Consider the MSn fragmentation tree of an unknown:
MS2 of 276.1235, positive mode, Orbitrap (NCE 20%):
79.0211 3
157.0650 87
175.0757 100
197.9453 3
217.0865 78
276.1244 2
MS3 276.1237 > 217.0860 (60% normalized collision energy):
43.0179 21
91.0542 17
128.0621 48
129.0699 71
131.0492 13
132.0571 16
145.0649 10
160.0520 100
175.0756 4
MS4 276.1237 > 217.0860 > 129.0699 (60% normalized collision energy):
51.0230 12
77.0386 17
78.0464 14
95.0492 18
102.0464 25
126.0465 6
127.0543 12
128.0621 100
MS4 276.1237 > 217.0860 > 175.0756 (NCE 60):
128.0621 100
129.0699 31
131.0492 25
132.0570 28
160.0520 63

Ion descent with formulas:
C15H18NO4+ -(C2H5NO)-> C13H13O3+ -(C3H4O3)-> C10H9+
C15H18NO4+ -(C2H5NO)-> C13H13O3+ -(C2H2O)-> C11H11O2+
- PRECURSOR_TYPE: [M+NH4]+
- Which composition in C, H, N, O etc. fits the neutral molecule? C15H14O4
- Identify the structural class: Benzenoids > Naphthalenes
- Proposed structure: CC(=O)Oc1cc(C)c(OC(C)=O)c2ccccc12
- Molecule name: Acetomenaphthone
